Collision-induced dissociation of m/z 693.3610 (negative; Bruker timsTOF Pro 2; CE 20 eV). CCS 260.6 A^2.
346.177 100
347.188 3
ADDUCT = [2M-H]-
NEUTRAL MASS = 347.1845
FORMULA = C18H25N3O4
